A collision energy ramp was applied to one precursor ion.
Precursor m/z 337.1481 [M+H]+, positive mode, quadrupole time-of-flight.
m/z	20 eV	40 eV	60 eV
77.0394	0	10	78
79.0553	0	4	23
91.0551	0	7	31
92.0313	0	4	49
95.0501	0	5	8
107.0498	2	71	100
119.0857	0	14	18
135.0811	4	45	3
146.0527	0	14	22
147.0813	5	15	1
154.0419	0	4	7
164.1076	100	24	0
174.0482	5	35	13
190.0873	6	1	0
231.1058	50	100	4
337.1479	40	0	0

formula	C16H18F2N4O2
smiles	CC1COc2ccccc2CN1C(=O)Nc1cnn(CC(F)F)c1
